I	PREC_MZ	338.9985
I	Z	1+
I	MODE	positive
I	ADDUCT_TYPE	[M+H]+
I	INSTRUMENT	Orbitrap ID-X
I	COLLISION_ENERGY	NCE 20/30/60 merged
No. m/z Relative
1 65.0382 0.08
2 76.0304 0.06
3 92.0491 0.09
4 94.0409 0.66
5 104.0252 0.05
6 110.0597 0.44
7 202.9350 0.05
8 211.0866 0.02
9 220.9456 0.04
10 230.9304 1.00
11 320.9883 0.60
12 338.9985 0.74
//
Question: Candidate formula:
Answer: C13H11IN2O
Question: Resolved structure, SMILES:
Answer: c1(C(=O)Nc2ncccc2C)ccccc1I
Question: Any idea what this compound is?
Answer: 2-iodo-N-(3-methylpyridin-2-yl)benzamide
